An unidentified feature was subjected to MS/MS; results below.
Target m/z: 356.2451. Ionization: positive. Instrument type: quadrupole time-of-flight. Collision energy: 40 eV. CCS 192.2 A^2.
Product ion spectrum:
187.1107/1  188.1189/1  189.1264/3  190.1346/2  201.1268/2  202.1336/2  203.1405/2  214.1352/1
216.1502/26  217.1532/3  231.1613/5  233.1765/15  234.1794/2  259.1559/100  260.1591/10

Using [M+H]+, the arithmetic 356.2451 - 1.0073 gives 355.2378 Da for M.
19 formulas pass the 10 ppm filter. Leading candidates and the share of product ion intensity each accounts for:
C12H31ClFN9 +0.9 ppm, 84%
C17H30FN5O2 -1.5 ppm, 92%
C20H29N5O +1.7 ppm, 91%
Parsimony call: C20H29N5O (+1.7 ppm, RDBE 9) beats C17H30FN5O2, which covers the fragments equally but needs more heteroatom kinds.
Sub-formulas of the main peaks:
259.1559 C14H19N4O+, loss of C6H11N
233.1765 C13H21N4+, loss of C7H9NO
231.1613 C13H19N4+, loss of C7H11NO
216.1502 C13H18N3+, loss of C7H12N2O
Bond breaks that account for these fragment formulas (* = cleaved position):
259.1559 *C(=O)N1CCC(c2nccc(N3CCCC3)n2)CC1
233.1765 *N1CCC(c2nccc(N3CCCC3)n2)CC1
231.1613 *N1CCC(c2nccc(N3CCCC3)n2)CC1
216.1502 *CCC(CC*)c1nccc(N2CCCC2)n1
All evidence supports C20H29N5O with the connectivity O=C(NC1CC=CCC1)N1CCC(c2nccc(N3CCCC3)n2)CC1.
